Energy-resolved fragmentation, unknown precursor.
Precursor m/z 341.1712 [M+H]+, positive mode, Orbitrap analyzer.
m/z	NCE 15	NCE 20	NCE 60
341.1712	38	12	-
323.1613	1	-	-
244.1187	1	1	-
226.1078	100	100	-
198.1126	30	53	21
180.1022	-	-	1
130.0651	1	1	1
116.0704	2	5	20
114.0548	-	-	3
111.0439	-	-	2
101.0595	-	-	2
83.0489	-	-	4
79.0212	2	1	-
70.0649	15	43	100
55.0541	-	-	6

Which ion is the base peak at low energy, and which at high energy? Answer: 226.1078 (C11H16NO4+) and 70.0649 (C4H8N+), respectively.
FORMULA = C16H24N2O6
NAME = Miridesap
SMILES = O=C(O)C1CCCN1C(=O)CCCCC(=O)N1CCCC1C(=O)O
